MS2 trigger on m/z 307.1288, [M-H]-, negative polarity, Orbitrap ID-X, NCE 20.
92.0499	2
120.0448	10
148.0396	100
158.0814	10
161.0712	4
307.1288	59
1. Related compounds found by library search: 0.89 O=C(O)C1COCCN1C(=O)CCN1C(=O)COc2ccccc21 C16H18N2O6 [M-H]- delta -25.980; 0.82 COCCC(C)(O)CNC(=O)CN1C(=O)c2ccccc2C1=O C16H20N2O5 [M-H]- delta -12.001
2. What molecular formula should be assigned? C15H20N2O5
3. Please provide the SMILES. COCCC(C)(O)CNC(=O)Cn1c(=O)oc2ccccc21
